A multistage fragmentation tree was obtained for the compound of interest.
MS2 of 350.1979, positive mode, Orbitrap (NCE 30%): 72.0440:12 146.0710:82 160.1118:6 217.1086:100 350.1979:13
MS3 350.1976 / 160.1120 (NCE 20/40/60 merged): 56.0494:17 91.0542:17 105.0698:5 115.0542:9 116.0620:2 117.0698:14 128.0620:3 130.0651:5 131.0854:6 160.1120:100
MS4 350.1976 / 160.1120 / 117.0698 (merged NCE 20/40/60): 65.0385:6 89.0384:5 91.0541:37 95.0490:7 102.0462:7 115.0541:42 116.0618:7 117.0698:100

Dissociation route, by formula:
C20H24N5O+, minus C9H10N4O gives C11H14N+, minus C2H5N gives C9H9+
Ion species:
[M+H]+
Predicted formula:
C20H23N5O
Identify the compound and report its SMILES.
Cc1cnc2c(cnn2CC(=O)NCCN2CCc3ccccc3C2)c1
